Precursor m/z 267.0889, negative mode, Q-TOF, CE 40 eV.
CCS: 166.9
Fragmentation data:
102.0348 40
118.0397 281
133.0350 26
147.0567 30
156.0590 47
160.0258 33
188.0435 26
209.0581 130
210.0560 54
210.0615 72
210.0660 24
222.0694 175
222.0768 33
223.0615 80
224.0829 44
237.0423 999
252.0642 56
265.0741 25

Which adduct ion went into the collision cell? [M-H]-. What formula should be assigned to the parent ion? C14H11N4O2-. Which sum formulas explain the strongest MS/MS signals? 252.0642 C13H8N4O2-, 237.0423 C12H5N4O2-, 223.0615 C12H7N4O-, 118.0397 C6H4N3-, 102.0348 C7H4N-. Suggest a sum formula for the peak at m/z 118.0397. C6H4N3-. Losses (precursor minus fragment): CH3 (a methyl radical) to 252.0642. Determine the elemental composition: C14H12N4O2. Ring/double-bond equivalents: 11. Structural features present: pyridine. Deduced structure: CCc1cc(-c2nc(-c3ccncc3)no2)cc(=O)[nH]1.
